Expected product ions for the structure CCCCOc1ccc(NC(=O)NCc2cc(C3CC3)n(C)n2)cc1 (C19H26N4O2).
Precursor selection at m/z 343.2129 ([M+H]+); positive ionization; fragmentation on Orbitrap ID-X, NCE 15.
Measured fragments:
152.118 / 100, 135.092 / 59, 343.212 / 18, 178.097 / 5
